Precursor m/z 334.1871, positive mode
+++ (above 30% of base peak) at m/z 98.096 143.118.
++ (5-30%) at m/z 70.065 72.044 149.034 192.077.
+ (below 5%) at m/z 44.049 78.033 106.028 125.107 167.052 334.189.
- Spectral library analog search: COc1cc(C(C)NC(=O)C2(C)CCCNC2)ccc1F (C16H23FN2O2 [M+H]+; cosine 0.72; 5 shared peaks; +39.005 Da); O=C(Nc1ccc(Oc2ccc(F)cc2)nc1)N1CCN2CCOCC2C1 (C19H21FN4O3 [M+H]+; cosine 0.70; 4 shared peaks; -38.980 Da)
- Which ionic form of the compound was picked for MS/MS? [M+H]+
- So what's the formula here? C16H23N5O3
- For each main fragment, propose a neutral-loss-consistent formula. 192.077 C9H10N3O2+; 149.034 C7H5N2O2+; 143.118 C7H15N2O+; 98.096 C6H12N+; 70.065 C4H8N+
- Inferred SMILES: CCN1CCCC(NC(=O)Nc2ccc(C(=O)N(C)C)cn2)C1=O
- Instrument: Orbitrap ID-X
- CE: stepped or merged NCE 15/20/30/60
